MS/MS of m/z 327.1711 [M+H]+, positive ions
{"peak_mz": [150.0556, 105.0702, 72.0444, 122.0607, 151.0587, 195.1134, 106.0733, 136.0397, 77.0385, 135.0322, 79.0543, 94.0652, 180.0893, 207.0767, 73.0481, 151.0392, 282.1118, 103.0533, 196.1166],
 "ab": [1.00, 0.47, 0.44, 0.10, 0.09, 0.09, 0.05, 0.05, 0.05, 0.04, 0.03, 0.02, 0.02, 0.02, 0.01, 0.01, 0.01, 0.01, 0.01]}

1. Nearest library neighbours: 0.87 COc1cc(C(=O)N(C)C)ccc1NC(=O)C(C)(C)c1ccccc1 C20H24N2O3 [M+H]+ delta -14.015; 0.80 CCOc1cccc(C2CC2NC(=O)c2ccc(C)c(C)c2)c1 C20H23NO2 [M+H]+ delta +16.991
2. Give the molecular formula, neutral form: C19H22N2O3
3. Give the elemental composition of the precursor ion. C19H23N2O3+
4. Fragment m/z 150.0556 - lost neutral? C11H15NO
5. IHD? 10
6. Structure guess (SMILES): COc1cc(C(=O)N(C)C)ccc1NC(=O)Cc1ccccc1C
7. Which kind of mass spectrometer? Bruker timsTOF Pro 2
8. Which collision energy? 40 eV
9. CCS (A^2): 183.9
